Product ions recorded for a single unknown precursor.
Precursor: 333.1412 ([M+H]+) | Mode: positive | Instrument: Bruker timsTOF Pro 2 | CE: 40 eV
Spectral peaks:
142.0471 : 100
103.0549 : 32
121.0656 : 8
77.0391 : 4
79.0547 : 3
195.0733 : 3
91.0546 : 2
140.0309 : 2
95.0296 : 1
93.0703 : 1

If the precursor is [M+H]+, then M = 333.1412 - 1.0073 = 332.1339 Da.
formula_candidates=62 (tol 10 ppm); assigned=C18H18F2N2O2; error=+0.9 ppm; rdbe=10
Formulas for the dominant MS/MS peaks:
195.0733 C10H9F2N2+, loss of C8H10O2
142.0471 C7H6F2N+, loss of C11H13NO2
79.0547 C6H7+, loss of C12H12F2N2O2
77.0391 C6H5+, loss of C12H14F2N2O2; phenyl
Parts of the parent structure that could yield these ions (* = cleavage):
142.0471 *CN(*)c1c(F)cccc1F
79.0547 *c1ccccc1
77.0391 *c1ccccc1
ID: O=C1C(NC(CO)c2ccccc2)CCN1c1c(F)cccc1F  FORMULA: C18H18F2N2O2
